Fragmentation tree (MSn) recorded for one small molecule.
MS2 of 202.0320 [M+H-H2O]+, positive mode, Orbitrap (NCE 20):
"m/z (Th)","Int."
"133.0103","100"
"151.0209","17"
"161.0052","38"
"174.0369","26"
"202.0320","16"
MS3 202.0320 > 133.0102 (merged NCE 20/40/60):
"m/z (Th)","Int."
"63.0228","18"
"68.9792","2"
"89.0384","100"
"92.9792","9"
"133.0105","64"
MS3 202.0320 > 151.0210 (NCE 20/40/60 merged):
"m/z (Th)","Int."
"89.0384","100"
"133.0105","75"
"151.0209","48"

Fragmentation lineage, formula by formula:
C11H8NOS+ -(C3HN)-> C8H7OS+
{"formula": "C11H9NO2S", "smiles": "Cc1nc(C(=O)O)c(-c2ccccc2)s1"}
